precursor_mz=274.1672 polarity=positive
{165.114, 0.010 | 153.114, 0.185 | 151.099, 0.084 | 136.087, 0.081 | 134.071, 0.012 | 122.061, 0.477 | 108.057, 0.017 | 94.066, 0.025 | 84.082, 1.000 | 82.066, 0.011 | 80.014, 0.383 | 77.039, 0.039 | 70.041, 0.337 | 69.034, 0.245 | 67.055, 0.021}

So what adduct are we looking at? [M+H]+. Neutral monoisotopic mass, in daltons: 273.1590. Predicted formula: C14H19N5O. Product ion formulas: 153.114 C7H13N4+; 122.061 C7H8NO+; 84.082 C5H10N+; 80.014 C4H2NO+; 70.041 C2H4N3+. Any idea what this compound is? 1-[(5-cyclopropyl-1,2-oxazol-4-yl)methyl]-2-(1H-1,2,4-triazol-3-yl)piperidine. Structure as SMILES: c1nc(C2CCCCN2Cc2cnoc2C2CC2)n[nH]1. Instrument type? Bruker timsTOF Pro 2. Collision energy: 40 eV.
